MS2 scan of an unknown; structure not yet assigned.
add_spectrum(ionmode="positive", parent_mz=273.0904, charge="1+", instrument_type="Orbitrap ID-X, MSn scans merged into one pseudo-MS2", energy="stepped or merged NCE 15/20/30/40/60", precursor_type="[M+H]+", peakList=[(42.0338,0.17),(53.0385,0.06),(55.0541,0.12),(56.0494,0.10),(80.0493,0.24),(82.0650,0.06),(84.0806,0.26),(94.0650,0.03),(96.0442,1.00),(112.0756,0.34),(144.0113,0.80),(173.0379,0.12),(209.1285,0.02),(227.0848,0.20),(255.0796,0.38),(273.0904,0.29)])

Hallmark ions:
84.0806 = tetrahydropyridinium (piperidine type)
Neutral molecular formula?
C11H16N2O4S
Calc. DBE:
5
Canonical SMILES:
Cn1ccc(S(=O)(=O)N2CCC(C(=O)O)CC2)c1
